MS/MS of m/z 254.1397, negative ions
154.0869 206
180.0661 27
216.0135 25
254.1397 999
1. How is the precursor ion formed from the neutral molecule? [M-H]-
2. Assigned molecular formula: C13H21NO4
3. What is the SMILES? CC(C)(C)OC(=O)N1CCC2(CC1)CC2C(=O)O
4. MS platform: Orbitrap ID-X
5. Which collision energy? NCE 20%
